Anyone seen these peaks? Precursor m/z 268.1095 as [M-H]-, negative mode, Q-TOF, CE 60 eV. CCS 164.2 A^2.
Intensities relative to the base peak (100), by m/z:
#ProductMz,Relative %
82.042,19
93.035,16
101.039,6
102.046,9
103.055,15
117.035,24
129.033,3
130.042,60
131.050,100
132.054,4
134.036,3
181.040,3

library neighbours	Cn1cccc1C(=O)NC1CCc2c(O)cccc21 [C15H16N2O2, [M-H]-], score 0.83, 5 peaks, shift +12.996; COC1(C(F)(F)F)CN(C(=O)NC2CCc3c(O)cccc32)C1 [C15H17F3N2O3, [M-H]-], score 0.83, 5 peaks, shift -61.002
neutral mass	269.1164
formula	C15H15N3O2
precursor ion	C15H14N3O2-
fragments	131.050 C9H7O-, 130.042 C7H4N3-, 117.035 C8H5O-
rdbe	10
smiles	CCn1nccc1NC(=O)C1=Cc2ccccc2OC1
